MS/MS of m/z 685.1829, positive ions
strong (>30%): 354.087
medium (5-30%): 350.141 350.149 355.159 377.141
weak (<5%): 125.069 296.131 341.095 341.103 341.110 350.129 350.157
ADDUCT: [2M+Na]+
FORMULA: C16H14FN3O4
SMILES: Cc1nnc(C2COCCN2C(=O)c2cc3cc(F)ccc3o2)o1
INSTRUMENT: Bruker timsTOF Pro 2
COLLISION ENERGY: 20/40/60 eV combined
CCS: 255.3
